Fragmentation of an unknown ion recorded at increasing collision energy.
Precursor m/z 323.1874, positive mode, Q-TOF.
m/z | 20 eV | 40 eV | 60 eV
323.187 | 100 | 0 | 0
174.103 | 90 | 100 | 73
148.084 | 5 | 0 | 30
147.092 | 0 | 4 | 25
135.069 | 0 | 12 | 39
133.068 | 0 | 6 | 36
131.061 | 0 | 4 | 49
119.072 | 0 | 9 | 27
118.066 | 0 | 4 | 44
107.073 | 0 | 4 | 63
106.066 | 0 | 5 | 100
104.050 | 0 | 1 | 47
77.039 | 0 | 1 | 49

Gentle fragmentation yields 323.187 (C19H23N4O+) as the main ion, while stronger fragmentation makes 106.066 (C7H8N+) the main ion.
1. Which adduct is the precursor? [M+H]+
2. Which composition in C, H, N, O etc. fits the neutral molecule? C19H22N4O
3. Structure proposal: COc1cccc(N2CCN(c3nc(C)cc(C)c3C#N)CC2)c1
4. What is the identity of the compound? 2-[4-(3-methoxyphenyl)piperazin-1-yl]-4,6-dimethylpyridine-3-carbonitrile
